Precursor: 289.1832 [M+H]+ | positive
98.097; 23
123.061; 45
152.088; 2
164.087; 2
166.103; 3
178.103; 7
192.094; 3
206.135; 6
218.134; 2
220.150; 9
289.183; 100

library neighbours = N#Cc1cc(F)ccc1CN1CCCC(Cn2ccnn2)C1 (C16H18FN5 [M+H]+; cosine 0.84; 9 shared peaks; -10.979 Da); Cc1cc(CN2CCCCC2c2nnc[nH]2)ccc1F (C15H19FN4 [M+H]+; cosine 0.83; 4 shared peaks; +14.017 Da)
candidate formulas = C15H28O3S (0.0 ppm), C16H21FN4 (+3.1 ppm), C15H26ClFN2 (-3.2 ppm), C15H25FO4 (+7.8 ppm); 8 CHNOPSFCl formulas within 10 ppm
formula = C16H21FN4
precursor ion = C16H22FN4+
fragments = 220.150 C14H19FN+; 206.135 C13H17FN+; 178.103 C11H13FN+; 123.061 C8H8F+; 98.097 C6H12N+
groups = tertiary amine; benzene ring; piperidine; aryl fluoride
smiles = Cc1ccc(F)cc1CN1CCCC(Cn2ccnn2)C1
instrument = Bruker timsTOF Pro 2
collision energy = 20 eV
